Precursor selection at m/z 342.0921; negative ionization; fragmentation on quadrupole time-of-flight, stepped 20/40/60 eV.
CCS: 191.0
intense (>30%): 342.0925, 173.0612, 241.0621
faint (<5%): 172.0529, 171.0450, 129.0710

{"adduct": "[M-H]-", "formula": "C17H17N3O3S", "smiles": "CCCc1nnc(NC(=O)c2cc(=O)c3cc(C)c(C)cc3o2)s1"}
